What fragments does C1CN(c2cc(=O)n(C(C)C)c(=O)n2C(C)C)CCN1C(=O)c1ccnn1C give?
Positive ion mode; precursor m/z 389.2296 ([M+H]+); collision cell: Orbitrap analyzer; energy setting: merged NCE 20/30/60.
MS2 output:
m=109.0393 i=100.0 C5H5N2O+
m=152.0815 i=3.4 C7H10N3O+
m=178.0974 i=2.4 C9H12N3O+
m=262.1299 i=2.1
m=288.1093 i=5.1 C13H14N5O3+
m=305.1356 i=62.5 C13H17N6O3+
m=347.1823 i=62.2 C16H23N6O3+
m=389.2293 i=13.4 C19H29N6O3+
